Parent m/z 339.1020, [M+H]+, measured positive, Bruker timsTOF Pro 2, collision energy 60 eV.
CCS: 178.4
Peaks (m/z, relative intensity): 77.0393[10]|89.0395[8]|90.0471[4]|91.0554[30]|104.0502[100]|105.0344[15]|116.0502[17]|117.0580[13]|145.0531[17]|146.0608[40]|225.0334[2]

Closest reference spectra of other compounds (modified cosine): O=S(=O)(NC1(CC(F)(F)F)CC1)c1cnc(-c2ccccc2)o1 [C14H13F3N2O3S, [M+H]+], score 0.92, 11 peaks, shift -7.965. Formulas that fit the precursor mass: C15H18N2O5S (+3.2 ppm), C13H20FO7P (+4.9 ppm), C14H21F2O3PS (+8.9 ppm); 93 CHNOPSFCl formulas within 10 ppm. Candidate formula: C15H18N2O5S. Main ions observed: 146.0608 C9H8NO+, 145.0531 C9H7NO+, 117.0580 C8H7N+, 116.0502 C8H6N+, 77.0393 C6H5+. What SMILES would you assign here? COC(=O)C(NS(=O)(=O)c1cnc(-c2ccccc2)o1)C(C)C.
